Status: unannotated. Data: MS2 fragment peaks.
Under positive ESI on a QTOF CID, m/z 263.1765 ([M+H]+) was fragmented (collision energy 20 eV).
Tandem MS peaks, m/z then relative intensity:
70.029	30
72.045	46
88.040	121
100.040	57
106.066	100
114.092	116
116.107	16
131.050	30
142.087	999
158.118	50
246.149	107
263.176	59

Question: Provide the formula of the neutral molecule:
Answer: C15H22N2O2
Question: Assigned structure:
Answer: CCC1COCCN1C(=O)CC(N)c1ccccc1
